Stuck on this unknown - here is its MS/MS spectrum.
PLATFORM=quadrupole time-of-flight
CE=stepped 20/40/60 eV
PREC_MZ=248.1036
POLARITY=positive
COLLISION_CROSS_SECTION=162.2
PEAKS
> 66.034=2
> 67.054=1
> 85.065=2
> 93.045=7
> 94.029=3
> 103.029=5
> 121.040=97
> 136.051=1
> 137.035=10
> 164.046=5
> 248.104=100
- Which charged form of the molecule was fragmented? [M+H]+
- Neutral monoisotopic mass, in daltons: 247.0957
- Identify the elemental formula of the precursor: C12H14N3O3+
- Fragmentation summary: 164.046 C7H6N3O2+; 137.035 C6H5N2O2+; 121.040 C6H5N2O+; 103.029 C6H3N2+; 93.045 C5H5N2+
- Which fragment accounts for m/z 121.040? C6H5N2O+
- Neutral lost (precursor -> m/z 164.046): C5H8O
- Top-ranked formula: C12H13N3O3
- rdbe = 8
- functional_groups: phenol, pyridine
- Suggested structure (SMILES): Oc1cncc(-c2noc(C3CCCCO3)n2)c1
